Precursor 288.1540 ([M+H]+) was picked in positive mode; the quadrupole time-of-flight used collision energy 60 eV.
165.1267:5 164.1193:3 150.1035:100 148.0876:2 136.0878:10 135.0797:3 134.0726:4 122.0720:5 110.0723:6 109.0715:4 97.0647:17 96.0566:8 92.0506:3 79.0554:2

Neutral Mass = 287.1456
Candidate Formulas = C12H24ClF2NO2 (+1.3 ppm), C10H20F3N3O3 (+3.6 ppm), C16H21N3S (+3.8 ppm), C14H23FNO2P (+5.8 ppm), C18H22ClN (+9.2 ppm); 18 CHNOPSFCl formulas within 10 ppm
Formula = C16H21N3S
Precursor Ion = C16H22N3S+
Fragments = 150.1035 C8H12N3+, 136.0878 C7H10N3+, 110.0723 C5H8N3+, 97.0647 C4H7N3+, 96.0566 C4H6N3+
Smiles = Cc1ccc(SCc2nnc3n2CC(C)(C)CC3)cc1
